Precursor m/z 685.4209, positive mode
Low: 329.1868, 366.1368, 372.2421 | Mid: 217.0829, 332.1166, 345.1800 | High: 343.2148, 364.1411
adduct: [2M+H]+
formula: C19H26N4O2
fragments: 343.2148 C19H27N4O2+
instrument: Bruker timsTOF Pro 2
collision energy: 40 eV
ccs: 274.4
